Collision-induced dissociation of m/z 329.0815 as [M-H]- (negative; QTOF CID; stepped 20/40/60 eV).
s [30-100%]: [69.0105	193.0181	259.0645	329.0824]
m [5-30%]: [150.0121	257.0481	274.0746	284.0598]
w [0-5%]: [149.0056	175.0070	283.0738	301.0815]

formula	C16H15ClN4O2
groups	amide, benzene ring, indole, piperidine, aryl chloride
smiles	O=C(c1cc2cc(Cl)ccc2[nH]1)N1CCCCC1c1ncon1
